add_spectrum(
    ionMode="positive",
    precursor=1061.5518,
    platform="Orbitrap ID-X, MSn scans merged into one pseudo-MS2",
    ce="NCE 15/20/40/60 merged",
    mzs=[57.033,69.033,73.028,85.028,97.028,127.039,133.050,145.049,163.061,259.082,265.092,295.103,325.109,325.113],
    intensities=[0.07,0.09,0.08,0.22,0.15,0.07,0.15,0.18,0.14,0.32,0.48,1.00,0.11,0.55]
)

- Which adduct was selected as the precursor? [M+H]+
- What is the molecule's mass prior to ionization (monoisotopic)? 1060.5454
- What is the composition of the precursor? C52H85O22+
- Determine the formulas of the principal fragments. 325.113 C12H21O10+, 295.103 C11H19O9+, 265.092 C10H17O8+, 259.082 C11H15O7+, 85.028 C4H5O2+
- Fragment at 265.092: C10H17O8+
- Lost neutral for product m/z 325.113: C40H64O12
- What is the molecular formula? C52H84O22
- Compute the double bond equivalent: 11
- Which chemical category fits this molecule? Prenol lipids / Terpene glycosides
- Biosynthetic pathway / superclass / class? Terpenoids > Triterpenoids > Oleanane triterpenoids
- Notes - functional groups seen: carboxylic acid; alcohol; glycoside
- Which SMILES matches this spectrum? CC1(C)CCC2(C(=O)O)C(O)CC3(C)C(=CCC4C5(C)CCC(OC6OC(COC7OCC(O)C(O)C7OC7OCC(O)C(O)C7O)C(O)C(O)C6OC6OC(CO)C(O)C(O)C6O)C(C)(C)C5CCC43C)C2C1
